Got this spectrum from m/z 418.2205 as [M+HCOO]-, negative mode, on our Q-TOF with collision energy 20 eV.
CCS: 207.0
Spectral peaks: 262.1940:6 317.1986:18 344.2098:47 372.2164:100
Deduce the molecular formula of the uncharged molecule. C18H27N7O2
Inferred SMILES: n1oc(CC2CCCN(C(=O)Cn3cnnn3)C2)nc1C1CCCCCC1
